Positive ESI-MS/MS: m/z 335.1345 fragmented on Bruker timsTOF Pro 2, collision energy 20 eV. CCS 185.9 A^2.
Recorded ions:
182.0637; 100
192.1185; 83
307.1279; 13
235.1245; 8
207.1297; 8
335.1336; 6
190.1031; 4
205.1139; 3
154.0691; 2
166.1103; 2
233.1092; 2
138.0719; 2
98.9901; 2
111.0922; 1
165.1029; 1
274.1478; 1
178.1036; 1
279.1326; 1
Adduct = [M+H]+
Formula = C16H19FN4OS
Smiles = c1cc(C)cc(N2CCCC(NC(=O)c3snnc3C)C2)c1F
